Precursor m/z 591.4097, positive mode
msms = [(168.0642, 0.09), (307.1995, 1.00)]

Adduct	[2M+Na]+
Formula	C15H28N2O3
Smiles	COCC(COC)NC(=O)N1CCC(C2CCC2)CC1
Instrument	Bruker timsTOF Pro 2
Collision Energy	60 eV
Ccs	258.2
